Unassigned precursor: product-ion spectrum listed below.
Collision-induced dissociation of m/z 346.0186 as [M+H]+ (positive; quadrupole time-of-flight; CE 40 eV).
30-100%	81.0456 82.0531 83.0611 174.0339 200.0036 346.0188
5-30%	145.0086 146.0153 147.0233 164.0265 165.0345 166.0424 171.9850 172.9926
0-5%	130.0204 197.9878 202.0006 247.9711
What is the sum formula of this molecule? C13H13Cl2N3O2S. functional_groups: sulfonamide, benzene ring, imidazole, aryl chloride. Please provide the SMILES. Cn1cnc(S(=O)(=O)N2CCc3c(Cl)cc(Cl)cc3C2)c1.
